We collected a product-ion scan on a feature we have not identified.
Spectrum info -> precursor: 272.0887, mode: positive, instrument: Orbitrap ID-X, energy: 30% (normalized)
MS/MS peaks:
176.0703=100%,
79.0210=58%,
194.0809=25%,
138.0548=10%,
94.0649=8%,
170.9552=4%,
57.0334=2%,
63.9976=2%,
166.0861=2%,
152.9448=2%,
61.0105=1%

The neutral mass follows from [M+Na]+ as 272.0887 - 22.9892 = 249.0995 Da.
Neutral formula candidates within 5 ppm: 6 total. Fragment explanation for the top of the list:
C8H16ClN5O2 +0.9 ppm, 65%
C7H16N5O3P +1.6 ppm, 69%
C13H15NO4 -2.5 ppm, 69%
Tie-break: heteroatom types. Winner C13H15NO4 (-2.5 ppm, RDBE 7); runner-up C7H16N5O3P needs more element kinds.
Assign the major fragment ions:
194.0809 C10H12NO3+, loss of C3H3NaO
176.0703 C10H10NO2+, loss of C3H5NaO2
94.0649 C6H8N+, loss of C7H7NaO4
Final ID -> COc1ccc(C)cc1N1CC(C(=O)O)CC1=O | C13H15NO4
